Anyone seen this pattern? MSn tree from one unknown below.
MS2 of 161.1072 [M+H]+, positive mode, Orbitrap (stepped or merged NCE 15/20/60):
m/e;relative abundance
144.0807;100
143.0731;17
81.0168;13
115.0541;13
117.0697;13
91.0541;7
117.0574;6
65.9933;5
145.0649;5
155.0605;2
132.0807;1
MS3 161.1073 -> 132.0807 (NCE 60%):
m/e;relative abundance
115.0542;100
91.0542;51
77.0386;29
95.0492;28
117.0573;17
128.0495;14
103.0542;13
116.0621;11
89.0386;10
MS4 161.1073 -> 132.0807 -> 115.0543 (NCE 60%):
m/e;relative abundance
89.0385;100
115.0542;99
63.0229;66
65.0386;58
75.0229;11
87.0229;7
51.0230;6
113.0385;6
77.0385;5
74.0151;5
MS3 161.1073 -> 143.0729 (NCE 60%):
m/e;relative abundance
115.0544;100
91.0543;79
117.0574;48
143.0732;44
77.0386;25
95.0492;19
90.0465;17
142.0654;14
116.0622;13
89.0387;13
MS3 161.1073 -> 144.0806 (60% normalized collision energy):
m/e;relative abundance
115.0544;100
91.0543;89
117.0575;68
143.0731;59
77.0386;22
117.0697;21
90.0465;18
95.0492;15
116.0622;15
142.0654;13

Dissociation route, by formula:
C10H13N2+ -(CH3N)-> C9H10N+ -(H3N)-> C9H7+
C10H13N2+ -(H4N)-> C10H9N+
C10H13N2+ -(H3N)-> C10H10N+
1. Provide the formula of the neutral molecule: C10H12N2
2. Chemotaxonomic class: Indoles and derivatives / Tryptamines and derivatives
3. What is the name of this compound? tryptamine
4. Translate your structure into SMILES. NCCc1c[nH]c2ccccc12
5. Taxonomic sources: Catharanthus roseus, Tabernaemontana divaricata, Rauvolfia serpentina, Nitraria schoberi, among others
